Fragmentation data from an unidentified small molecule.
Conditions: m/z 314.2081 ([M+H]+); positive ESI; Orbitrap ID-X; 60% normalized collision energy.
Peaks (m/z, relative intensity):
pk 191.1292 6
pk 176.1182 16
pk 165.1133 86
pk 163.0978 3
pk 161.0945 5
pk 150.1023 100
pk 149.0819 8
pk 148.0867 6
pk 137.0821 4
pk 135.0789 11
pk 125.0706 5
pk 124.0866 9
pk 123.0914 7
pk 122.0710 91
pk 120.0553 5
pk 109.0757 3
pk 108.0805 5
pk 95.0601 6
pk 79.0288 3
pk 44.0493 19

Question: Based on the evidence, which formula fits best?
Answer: C16H23N7
Question: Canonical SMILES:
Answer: CCc1cnc(N2CCN(c3ccc(N(C)C)nn3)CC2)nc1
